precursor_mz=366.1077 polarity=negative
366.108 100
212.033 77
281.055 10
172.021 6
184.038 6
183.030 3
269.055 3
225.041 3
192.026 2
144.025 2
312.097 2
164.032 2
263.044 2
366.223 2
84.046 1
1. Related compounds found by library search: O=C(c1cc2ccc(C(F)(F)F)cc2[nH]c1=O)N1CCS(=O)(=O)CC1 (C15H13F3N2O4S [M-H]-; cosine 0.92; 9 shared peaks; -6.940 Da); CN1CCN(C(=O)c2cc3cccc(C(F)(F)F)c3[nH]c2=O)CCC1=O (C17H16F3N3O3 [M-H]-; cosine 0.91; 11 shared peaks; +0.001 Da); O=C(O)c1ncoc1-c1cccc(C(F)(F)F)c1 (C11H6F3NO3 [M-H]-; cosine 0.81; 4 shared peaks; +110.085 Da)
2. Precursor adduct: [M-H]-
3. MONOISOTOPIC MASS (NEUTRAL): 367.1144
4. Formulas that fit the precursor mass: C13H26N3O3PS2 (-0.9 ppm), C17H16F3N3O3 (+1.6 ppm), C19H23ClFNOS (-6.3 ppm), C23H14FN3O (+7.9 ppm); 104 CHNOPSFCl formulas within 10 ppm
5. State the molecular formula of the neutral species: C17H16F3N3O3
6. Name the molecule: 3-(4-methyl-5-oxo-1,4-diazepane-1-carbonyl)-7-(trifluoromethyl)-1,2-dihydroquinolin-2-one
7. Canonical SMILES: CN1CCN(C(=O)c2cc3ccc(C(F)(F)F)cc3[nH]c2=O)CCC1=O
8. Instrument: Bruker timsTOF Pro 2
9. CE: 20/40/60 eV combined
10. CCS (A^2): 182.5
